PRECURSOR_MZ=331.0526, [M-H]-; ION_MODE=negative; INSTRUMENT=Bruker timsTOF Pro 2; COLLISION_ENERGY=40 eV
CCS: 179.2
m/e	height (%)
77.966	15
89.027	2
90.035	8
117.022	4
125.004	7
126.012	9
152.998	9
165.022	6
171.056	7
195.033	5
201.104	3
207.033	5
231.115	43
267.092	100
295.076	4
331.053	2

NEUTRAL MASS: 332.0598
FORMULA: C13H17ClN2O4S
RDBE: 6
GROUPS: amide, sulfonamide, benzene ring, morpholine, aryl chloride
SMILES: CCC1COCCN1C(=O)c1ccc(S(N)(=O)=O)c(Cl)c1
